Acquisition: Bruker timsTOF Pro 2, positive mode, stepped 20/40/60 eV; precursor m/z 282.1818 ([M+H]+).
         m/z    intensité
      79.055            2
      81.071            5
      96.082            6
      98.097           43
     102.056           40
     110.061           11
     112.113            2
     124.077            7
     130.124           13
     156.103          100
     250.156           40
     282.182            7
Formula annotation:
C14H23N3O3
What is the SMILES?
COC1CCCN(C(=O)NCCc2cc(C)no2)CC1
Library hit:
4-methoxy-N-[2-(3-methyl-1,2-oxazol-5-yl)ethyl]azepane-1-carboxamide
